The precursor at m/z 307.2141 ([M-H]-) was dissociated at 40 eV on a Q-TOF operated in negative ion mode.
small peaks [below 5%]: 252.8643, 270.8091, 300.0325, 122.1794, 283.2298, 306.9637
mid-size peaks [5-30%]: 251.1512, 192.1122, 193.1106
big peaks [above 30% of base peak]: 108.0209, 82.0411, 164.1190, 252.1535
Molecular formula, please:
C16H28N4O2
SMILES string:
CCC1CN(C(C)C(=O)Nc2ccnn2C(C)CC)CCO1
